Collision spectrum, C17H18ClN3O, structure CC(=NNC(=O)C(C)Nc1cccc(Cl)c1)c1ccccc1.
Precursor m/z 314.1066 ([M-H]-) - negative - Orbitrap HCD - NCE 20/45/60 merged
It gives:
[41.998,0.09][CNO-] [126.011,0.19][C6H5ClN-] [131.061,0.09][C8H7N2-] [133.077,0.45][C8H9N2-] [164.998,0.02][C8H4ClNO-] [169.076,0.07][C11H9N2-] [314.106,1.00][C17H17ClN3O-]
